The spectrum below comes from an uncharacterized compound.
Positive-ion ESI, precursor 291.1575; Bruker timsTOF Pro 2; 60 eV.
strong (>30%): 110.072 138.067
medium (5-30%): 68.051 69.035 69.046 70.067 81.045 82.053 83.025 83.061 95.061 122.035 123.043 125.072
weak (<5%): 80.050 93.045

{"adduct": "[M+H]+", "formula": "C13H18N6O2", "smiles": "Cc1noc(C2CCN(C(=O)Nc3cc(C)n(C)n3)C2)n1", "name": "N-(1,5-dimethyl-1H-pyrazol-3-yl)-3-(3-methyl-1,2,4-oxadiazol-5-yl)pyrrolidine-1-carboxamide"}
